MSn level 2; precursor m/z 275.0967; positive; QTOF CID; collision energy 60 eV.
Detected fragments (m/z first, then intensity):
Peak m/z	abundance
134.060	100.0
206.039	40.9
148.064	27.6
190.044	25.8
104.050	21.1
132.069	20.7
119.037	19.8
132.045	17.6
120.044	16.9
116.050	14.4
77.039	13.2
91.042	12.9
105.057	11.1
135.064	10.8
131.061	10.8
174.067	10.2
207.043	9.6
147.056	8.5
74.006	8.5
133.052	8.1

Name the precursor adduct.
[M+H]+
What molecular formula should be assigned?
C13H14N4OS
Structure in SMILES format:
COc1ccccc1-c1nnc(SCCC#N)n1C
